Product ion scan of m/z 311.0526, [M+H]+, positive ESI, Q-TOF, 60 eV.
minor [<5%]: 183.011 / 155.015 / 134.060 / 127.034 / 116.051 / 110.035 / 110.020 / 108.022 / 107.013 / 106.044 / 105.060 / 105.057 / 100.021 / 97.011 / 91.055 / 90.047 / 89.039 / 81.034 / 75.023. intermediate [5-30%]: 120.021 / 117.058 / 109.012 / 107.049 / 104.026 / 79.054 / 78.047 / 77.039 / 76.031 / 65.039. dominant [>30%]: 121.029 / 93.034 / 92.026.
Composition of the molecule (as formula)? C13H14N2O3S2. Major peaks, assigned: 117.058 C8H7N+; 104.026 C7H4O+; 77.039 C6H5+. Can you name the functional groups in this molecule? amide; sulfone; benzene ring; thiazole. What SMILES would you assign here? N(C)(C(=O)c1ccc(S(C)(=O)=O)cc1)c1nc(C)cs1.
